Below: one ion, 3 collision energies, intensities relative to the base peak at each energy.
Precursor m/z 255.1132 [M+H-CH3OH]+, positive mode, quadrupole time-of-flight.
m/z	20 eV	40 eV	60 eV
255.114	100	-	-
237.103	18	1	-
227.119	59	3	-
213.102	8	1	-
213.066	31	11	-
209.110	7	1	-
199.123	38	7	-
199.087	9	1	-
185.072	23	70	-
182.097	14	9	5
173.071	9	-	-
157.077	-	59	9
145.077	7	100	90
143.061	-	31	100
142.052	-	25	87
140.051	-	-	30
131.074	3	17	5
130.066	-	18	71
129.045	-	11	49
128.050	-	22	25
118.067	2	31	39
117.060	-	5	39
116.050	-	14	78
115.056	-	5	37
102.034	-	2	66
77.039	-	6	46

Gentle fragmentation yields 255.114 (C15H15N2O2+) as the main ion, while stronger fragmentation makes 143.061 (C9H7N2+) the main ion.
Fragments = 237.103 C15H13N2O+; 227.119 C14H15N2O+; 213.066 C12H9N2O2+; 199.123 C13H15N2+; 185.072 C11H9N2O+; 157.077 C10H9N2+; 145.077 C9H9N2+; 143.061 C9H7N2+
Formula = C16H18N2O3
Smiles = COC(=O)c1c(NC(=O)CC2CC2)c2ccccc2n1C
